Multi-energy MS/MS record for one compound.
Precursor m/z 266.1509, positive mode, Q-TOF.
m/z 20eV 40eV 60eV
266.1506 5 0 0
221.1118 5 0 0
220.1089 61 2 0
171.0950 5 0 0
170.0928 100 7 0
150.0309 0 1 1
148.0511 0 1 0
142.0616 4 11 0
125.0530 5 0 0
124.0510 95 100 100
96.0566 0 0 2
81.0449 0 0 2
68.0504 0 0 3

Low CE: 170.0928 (C7H12N3O2+) most intense. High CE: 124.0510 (C5H6N3O+) most intense.
{"adduct": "[M+H]+", "formula": "C13H19N3O3", "smiles": "CCOC(=O)c1cn(C)nc1NC(=O)CC1CCC1", "name": "ethyl 3-(2-cyclobutylacetamido)-1-methyl-1H-pyrazole-4-carboxylate"}
